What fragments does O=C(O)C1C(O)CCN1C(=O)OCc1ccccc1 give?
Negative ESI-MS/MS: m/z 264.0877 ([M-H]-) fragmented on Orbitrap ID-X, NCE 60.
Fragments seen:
Big peaks: 41.9980, 100.0033. Mid-size peaks: 56.0136, 66.0342, 107.0496. Small peaks: 60.9924, 84.0448.
